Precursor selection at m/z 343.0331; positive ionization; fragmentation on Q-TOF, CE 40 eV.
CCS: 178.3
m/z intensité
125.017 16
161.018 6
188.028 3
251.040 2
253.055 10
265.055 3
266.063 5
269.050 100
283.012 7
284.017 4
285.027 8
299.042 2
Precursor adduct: [M+H]+
Formula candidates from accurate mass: C16H16Cl2O2S (+3.0 ppm), C11H10N4O7S (-3.5 ppm), C15H10N4O2S2 (+3.8 ppm), C11H13ClF6OS (-6.3 ppm), C12H11F5N2S2 (-7.5 ppm); 139 CHNOPSFCl formulas within 10 ppm
What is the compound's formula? C15H10N4O2S2
List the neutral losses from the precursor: C2H4O2 (acetic acid) to 283.012
Which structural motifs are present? carboxylic acid, thioether, benzene ring, thiophene, pyrimidine
Identify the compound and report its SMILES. O=C(O)CSc1nc2ccccc2c2nc(-c3ccsc3)nn12
What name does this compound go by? 2-{[2-(thiophen-3-yl)-[1,2,4]triazolo[1,5-c]quinazolin-5-yl]sulfanyl}acetic acid
